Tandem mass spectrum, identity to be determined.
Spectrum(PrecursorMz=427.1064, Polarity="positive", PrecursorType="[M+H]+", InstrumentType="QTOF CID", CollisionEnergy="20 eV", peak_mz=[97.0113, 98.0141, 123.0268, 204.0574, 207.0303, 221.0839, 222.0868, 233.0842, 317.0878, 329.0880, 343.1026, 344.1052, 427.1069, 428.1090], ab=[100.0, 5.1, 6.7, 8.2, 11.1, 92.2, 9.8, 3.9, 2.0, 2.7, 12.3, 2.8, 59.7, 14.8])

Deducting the [M+H]+ adduct from the precursor gives 427.1064 - 1.0073 = 426.0991 Da.
Taking C21H19FN4OS2 from the 282 candidates at 10 ppm (+1.6 ppm error, RDBE 14).
Reading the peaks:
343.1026 C17H16FN4OS+, loss of C4H4S
233.0842 C11H10FN4O+, loss of C10H10S2
221.0839 C10H10FN4O+, loss of C11H10S2
204.0574 C10H7FN3O+, loss of C11H13NS2
123.0268 C7H7S+, loss of C14H13FN4OS
Give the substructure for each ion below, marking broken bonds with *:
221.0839 *N(*)C(=O)c1nc(C)n(-c2ccc(F)cc2)n1
204.0574 *C(=O)c1nc(C)n(-c2ccc(F)cc2)n1
The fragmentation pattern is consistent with Cc1nc(C(=O)N(CCc2cccs2)Cc2cccs2)nn1-c1ccc(F)cc1, formula C21H19FN4OS2.
